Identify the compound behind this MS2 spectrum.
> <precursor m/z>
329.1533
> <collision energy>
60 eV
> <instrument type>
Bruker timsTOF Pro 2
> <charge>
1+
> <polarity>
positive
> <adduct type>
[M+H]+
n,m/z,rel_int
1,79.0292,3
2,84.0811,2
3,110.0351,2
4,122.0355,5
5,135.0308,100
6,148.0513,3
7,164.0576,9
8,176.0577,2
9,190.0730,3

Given [M+H]+, one obtains M = 329.1533 - 1.0073 = 328.1460 Da.
Of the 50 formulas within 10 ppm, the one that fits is C16H17FN6O (+3.8 ppm, RDBE 11).
Candidate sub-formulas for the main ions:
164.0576 C6H6N5O+, loss of C10H12FN
135.0308 C5H3N4O+, loss of C11H15FN2
Explained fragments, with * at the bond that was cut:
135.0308 *c1nc(=O)c2cn[nH]c2[nH]1
Identification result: 6-{4-[(4-fluorophenyl)amino]piperidin-1-yl}-1H,4H,7H-pyrazolo[3,4-d]pyrimidin-4-one (C16H17FN6O) with SMILES O=c1nc(N2CCC(Nc3ccc(F)cc3)CC2)[nH]c2[nH]ncc12.
Some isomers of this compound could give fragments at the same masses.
